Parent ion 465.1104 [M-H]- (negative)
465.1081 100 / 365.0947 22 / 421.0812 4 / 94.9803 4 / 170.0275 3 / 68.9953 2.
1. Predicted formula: C22H21F3N2O4S
2. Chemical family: Benzene and substituted derivatives / Anilides
3. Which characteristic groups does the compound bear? amide; sulfone; alcohol; benzene ring; trifluoromethyl
4. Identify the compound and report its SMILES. Cc1c(C(=O)Nc2ccc(S(C)(=O)=O)cc2)cn(CCO)c1-c1ccccc1C(F)(F)F
5. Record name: Esaxerenone
6. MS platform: Orbitrap ID-X
7. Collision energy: NCE 20%
